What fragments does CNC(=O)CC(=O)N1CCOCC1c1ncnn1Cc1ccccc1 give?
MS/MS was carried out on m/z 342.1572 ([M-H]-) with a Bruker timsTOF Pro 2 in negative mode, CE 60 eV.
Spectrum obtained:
- abundant [over 30%]: 72.046 [C3H6NO-] 93.021 131.061
- less abundant [5 to 30%]: 68.026 [C2H2N3-] 94.041 [C4H4N3-] 100.040 [C4H6NO2-] 108.045 [C6H6NO-] 109.052 123.067 [C5H7N4-]
- low abundance [up to 5%]: 77.041 [C6H5-] 111.066 133.050 143.060 [C9H7N2-] 182.069 184.088 [C11H10N3-] 197.081 [C11H9N4-]
